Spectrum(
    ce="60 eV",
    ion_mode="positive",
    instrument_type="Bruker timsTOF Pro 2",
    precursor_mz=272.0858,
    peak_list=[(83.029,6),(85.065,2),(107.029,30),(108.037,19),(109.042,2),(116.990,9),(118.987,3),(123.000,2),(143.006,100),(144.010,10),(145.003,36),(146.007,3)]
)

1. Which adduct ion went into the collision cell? [M+H]+
2. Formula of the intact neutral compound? C13H15ClFNO2
3. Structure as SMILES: C1CCOC1CNC(=O)Cc1c(F)cccc1Cl
